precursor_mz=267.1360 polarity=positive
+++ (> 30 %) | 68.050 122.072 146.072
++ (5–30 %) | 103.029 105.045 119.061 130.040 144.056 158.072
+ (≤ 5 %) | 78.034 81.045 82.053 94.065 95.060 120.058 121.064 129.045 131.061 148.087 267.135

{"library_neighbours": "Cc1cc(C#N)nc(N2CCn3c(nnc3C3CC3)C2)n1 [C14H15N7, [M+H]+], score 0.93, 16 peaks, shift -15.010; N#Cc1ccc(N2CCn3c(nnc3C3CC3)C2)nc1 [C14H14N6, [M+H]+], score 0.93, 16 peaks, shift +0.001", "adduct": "[M+H]+", "candidate_formulas": "C14H14N6 (+2.7 ppm), C13H24ClFS (+6.0 ppm), C11H20F2N2OS (+8.6 ppm); 18 CHNOPSFCl formulas within 10 ppm", "formula": "C14H14N6", "smiles": "N#Cc1cccnc1N1CCn2c(nnc2C2CC2)C1", "name": "2-{3-cyclopropyl-5H,6H,7H,8H-[1,2,4]triazolo[4,3-a]pyrazin-7-yl}pyridine-3-carbonitrile", "instrument": "Bruker timsTOF Pro 2", "collision_energy": "40 eV", "ccs": "162.3"}
